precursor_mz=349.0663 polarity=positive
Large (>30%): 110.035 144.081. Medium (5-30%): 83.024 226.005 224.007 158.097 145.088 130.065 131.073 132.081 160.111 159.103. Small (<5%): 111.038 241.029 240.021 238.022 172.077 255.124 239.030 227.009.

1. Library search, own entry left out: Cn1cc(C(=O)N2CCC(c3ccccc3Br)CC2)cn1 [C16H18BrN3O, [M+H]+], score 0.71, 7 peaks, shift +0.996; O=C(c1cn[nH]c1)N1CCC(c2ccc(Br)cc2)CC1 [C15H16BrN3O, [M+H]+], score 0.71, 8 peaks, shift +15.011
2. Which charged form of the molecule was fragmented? [M+H]+
3. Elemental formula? C15H17BrN4O
4. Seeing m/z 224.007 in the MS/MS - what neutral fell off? C5H7N3O
5. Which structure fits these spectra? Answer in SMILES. CCc1cc(Br)cc2c1N(C(=O)c1ncn(C)n1)CCC2
6. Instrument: Bruker timsTOF Pro 2
7. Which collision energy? 60 eV
8. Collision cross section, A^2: 169.3
